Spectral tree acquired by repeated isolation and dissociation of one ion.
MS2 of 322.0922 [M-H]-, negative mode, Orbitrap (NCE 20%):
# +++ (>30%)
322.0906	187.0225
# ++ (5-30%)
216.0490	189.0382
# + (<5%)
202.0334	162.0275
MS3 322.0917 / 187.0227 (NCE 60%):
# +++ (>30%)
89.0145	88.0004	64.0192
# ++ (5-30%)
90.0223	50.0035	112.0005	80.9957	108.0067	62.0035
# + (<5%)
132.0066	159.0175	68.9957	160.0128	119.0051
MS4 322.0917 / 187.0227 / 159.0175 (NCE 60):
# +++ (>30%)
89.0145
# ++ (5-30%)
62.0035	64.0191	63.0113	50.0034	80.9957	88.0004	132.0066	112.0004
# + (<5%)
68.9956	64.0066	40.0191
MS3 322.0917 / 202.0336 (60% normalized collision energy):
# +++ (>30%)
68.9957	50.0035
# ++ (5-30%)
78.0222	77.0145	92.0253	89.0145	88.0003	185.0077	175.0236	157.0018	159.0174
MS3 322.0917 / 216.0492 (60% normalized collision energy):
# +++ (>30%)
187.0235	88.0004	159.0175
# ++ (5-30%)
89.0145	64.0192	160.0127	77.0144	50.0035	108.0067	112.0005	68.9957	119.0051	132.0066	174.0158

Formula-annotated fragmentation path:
C14H11F3N5O-, minus C8H9NO gives C6H2F3N4-, minus N2 gives C6H2F3N2-
C14H11F3N5O-, minus C8H8O gives C6H3F3N5-
C14H11F3N5O-, minus C7H6O gives C7H5F3N5-
Formula: C14H12F3N5O
Smiles: OC(CNc1ccc2nnc(C(F)(F)F)n2n1)c1ccccc1
